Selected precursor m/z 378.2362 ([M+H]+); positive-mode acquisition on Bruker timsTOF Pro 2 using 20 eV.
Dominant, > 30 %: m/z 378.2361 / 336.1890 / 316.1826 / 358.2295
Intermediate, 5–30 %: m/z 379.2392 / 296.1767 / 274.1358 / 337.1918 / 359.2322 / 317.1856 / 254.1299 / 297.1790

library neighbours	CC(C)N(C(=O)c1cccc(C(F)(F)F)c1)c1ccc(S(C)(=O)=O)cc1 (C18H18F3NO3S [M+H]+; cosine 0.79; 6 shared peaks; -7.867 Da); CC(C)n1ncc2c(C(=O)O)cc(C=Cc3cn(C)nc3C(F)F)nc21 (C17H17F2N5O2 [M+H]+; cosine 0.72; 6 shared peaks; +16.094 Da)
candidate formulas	C18H30F3N3O2 (-0.2 ppm), C13H31ClF3N7 (+2.0 ppm), C21H29F2N3O (+2.8 ppm), C15H31F4N3O3 (-3.3 ppm), C15H31N5O6 (+3.9 ppm); 30 CHNOPSFCl formulas within 10 ppm
formula	C21H29F2N3O
precursor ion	C21H30F2N3O+
smiles	CC(C)Cn1cc(C(F)F)c(C(=O)Nc2c(C(C)C)cccc2C(C)C)n1
